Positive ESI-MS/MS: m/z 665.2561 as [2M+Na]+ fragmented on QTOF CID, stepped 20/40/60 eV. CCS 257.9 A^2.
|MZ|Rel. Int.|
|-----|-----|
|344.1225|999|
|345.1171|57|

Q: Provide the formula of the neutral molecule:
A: C16H15N7O
Q: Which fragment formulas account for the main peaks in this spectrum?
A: 344.1225 C16H15N7NaO+
Q: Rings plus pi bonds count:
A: 13
